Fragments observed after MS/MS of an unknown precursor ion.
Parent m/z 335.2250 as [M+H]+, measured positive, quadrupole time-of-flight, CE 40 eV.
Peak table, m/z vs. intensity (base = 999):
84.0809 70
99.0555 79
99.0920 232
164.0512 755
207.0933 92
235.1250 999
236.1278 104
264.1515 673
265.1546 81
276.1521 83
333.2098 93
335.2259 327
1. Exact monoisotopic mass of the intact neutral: 334.2169
2. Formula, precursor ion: C18H28FN4O+
3. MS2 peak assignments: 264.1515 C14H19FN3O+; 235.1250 C13H16FN2O+; 164.0512 C9H7FNO+
4. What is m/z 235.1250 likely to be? C13H16FN2O+
5. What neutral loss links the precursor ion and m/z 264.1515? C4H9N
6. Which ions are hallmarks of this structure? 84.0809 = tetrahydropyridinium (piperidine type)
7. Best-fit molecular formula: C18H27FN4O
8. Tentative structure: CCN1CCN(c2ccc(C(=O)N3CCC(N)CC3)cc2F)CC1
